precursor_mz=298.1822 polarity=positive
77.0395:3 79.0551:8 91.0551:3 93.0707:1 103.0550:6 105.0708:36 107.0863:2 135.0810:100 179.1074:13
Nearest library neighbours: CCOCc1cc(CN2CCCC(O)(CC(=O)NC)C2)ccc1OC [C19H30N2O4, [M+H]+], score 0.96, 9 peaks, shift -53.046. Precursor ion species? [M+H]+. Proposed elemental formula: C16H24FNO3. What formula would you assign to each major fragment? 105.0708 C5H10FO+; 103.0550 C5H8FO+; 91.0551 C4H8FO+. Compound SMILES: c1(COCC)cc(CN2CC(F)CC2CO)ccc1OC. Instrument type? Bruker timsTOF Pro 2. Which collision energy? 40 eV.
